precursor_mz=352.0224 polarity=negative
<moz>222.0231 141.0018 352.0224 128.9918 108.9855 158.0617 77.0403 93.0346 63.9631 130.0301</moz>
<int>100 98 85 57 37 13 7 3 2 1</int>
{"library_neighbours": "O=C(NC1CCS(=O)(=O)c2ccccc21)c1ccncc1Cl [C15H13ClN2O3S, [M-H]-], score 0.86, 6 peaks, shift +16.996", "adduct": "[M-H]-", "candidate_formulas": "C16H13ClFNO3S (+2.3 ppm), C10H14ClFN5O2PS (+5.2 ppm), C9H14ClF2NO9 (-8.0 ppm), C12H9FN5O5P (-8.1 ppm), C9H18ClFNO6PS (+9.0 ppm); 130 CHNOPSFCl formulas within 10 ppm", "formula": "C16H13ClFNO3S", "fragments": "222.0231 C10H8NO3S-, 158.0617 C10H8NO-, 141.0018 C6H5O2S-, 128.9918 C6H3ClF-, 108.9855 C6H2Cl-", "smiles": "c1ccc2c(c1)S(=O)(=O)CCC2NC(=O)c1ccc(Cl)cc1F", "instrument": "Bruker timsTOF Pro 2", "collision_energy": "stepped 20/40/60 eV", "ccs": "178.0"}
